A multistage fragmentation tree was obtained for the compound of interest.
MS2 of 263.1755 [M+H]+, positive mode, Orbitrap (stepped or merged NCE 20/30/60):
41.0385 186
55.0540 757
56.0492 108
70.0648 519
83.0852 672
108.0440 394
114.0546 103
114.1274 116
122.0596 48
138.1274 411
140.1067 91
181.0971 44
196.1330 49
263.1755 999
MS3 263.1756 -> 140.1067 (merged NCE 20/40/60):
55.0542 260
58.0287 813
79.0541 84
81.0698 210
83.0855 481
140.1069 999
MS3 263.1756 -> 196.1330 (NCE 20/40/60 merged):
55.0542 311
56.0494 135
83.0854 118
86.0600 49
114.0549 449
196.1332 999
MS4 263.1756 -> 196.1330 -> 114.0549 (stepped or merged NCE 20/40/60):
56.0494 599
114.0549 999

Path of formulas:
C15H23N2O2+ -(C7H9NO)-> C8H14NO+
From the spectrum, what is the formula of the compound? C15H22N2O2
Give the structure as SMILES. CN(CC1CCCC1)C(=O)Cc1cc(C2CC2)no1
